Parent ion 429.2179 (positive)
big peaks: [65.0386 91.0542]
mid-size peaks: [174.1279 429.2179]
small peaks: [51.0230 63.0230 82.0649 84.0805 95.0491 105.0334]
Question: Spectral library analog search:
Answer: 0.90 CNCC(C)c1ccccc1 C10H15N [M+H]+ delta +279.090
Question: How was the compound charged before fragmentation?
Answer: [M+H]+
Question: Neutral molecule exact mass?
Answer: 428.2100
Question: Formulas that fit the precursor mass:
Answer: C27H28N2O3 (+1.5 ppm), C25H30F2N2S (+2.0 ppm), C17H29FN8O2S (-2.8 ppm); 61 CHNOPSFCl formulas within 5 ppm
Question: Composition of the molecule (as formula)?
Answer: C27H28N2O3
Question: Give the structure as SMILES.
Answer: O=C(COc1ccc(C(=O)c2ccccc2)cc1)NC1CCN(Cc2ccccc2)CC1
Question: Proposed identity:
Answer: AdipoRon
Question: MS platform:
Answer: Orbitrap ID-X, MSn scans merged into one pseudo-MS2
Question: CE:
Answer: merged NCE 20/40/45/60
